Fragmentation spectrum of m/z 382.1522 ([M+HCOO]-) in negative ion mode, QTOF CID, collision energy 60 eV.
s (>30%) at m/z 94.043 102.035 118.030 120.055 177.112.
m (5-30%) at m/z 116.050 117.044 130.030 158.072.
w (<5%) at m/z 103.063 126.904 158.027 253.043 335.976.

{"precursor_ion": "C19H20N5O4-", "formula": "C18H19N5O2", "groups": "amide, aniline nitrogen, nitrile, benzene ring, piperidine", "name": "4-(2-oxo-2-{4-[(pyridazin-3-yl)amino]piperidin-1-yl}ethoxy)benzonitrile", "smiles": "N#Cc1ccc(OCC(=O)N2CCC(Nc3cccnn3)CC2)cc1"}
